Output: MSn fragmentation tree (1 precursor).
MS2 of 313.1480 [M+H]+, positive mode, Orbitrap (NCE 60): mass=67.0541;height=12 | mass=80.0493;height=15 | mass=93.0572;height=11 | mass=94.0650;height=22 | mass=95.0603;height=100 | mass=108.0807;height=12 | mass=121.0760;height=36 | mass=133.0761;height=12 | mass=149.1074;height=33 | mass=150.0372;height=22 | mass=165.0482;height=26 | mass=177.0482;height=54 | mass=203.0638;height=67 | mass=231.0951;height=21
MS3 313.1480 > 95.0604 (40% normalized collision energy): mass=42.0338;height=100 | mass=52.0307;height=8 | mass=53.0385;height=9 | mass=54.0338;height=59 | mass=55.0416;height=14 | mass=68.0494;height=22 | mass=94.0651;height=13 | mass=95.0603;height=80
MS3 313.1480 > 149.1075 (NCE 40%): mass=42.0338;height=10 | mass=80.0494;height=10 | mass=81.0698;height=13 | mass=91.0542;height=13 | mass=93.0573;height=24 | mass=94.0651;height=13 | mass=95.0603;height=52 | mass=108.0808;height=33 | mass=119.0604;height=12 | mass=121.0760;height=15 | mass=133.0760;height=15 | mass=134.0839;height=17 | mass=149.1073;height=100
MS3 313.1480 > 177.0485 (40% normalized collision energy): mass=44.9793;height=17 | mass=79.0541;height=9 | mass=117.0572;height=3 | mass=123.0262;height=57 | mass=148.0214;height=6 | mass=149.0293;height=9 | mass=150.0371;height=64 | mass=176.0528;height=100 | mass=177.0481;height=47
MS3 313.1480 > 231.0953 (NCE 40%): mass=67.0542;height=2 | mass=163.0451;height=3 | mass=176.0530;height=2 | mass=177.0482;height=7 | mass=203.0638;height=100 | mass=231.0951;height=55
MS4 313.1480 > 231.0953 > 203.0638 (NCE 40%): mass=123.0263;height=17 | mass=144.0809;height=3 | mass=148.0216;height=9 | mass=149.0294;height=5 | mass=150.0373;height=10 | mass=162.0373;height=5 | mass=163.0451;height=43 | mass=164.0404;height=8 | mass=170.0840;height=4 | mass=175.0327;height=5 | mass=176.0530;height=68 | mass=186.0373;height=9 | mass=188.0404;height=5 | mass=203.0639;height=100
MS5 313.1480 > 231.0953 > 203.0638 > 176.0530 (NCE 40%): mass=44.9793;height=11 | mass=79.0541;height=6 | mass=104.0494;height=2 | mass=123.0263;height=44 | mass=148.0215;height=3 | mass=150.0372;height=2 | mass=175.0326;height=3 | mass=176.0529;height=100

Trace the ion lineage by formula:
C17H21N4S+ -(C12H14N2S)-> C5H7N2+
C17H21N4S+ -(C8H8N2S)-> C9H13N2+
C17H21N4S+ -(C8H12N2)-> C9H9N2S+
C17H21N4S+ -(C4H6N2)-> C13H15N2S+ -(C2H4)-> C11H11N2S+ -(CHN)-> C10H10NS+
Suggest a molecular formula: C17H20N4S. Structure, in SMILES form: Cc1cccc2sc(N3CCCCC3c3cnn(C)c3)nc12.
